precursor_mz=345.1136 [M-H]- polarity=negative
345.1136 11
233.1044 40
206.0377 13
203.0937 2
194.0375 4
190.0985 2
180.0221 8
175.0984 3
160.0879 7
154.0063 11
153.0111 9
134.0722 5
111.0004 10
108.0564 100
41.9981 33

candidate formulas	C15H15F5N4 (-2.3 ppm), C10H18F4N6OS (+2.8 ppm), C8H21ClFN8O2P (+3.2 ppm), C17H19ClN4O2 (+3.5 ppm), C10H21F3N6S2 (-3.6 ppm); 44 CHNOPSFCl formulas within 5 ppm
formula	C17H19ClN4O2
fragments	233.1044 C11H13N4O2-, 108.0564 C5H6N3-, 41.9981 CNO-
smiles	n1c(NC2COCCC2NC(=O)c2ccc(Cl)cc2)ccnc1C
instrument	Orbitrap ID-X
collision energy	NCE 45
